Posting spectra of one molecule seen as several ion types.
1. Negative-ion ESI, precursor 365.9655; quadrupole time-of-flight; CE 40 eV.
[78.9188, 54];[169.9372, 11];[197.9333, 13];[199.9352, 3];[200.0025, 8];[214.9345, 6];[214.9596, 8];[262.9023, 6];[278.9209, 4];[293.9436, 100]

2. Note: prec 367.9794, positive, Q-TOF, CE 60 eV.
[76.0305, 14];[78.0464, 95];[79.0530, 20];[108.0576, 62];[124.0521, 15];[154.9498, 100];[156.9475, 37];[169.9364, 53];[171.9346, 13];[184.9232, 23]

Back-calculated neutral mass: 366.9728 from 365.9655 as [M-H]-, 366.9721 from 367.9794 as [M+H]+.
Q: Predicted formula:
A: C11H14BrNO6S
Q: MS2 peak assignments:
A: from the [M+H]+ precursor, 169.9364 C6H3BrO+; 154.9498 C6H4Br+; 108.0576 C7H8O+
Q: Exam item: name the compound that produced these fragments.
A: 3-(4-bromo-2,5-dimethoxybenzenesulfonamido)propanoic acid
Q: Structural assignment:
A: COc1cc(S(=O)(=O)NCCC(=O)O)c(OC)cc1Br
